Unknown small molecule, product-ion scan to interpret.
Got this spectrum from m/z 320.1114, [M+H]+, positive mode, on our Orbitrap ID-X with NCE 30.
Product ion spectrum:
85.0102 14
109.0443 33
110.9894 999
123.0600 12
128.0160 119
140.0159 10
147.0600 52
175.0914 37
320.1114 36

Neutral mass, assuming [M+H]+: 320.1114 - 1.0073 = 319.1041 Da.
Formula: C17H18FNO2S, -0.3 ppm, RDBE 9 (one of 26 candidates at 5 ppm).
The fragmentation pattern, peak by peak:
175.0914 C12H12F+, loss of C5H7NO2S
147.0600 C10H8F+, loss of C7H11NO2S
128.0160 C5H6NOS+, loss of C12H13FO
110.9894 C5H3OS+, loss of C12H16FNO
109.0443 C7H6F+, loss of C10H13NO2S; fluorobenzyl
Structure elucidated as O=C(NCC1(c2ccc(F)cc2)CCOCC1)c1ccsc1; its formula is C17H18FNO2S.
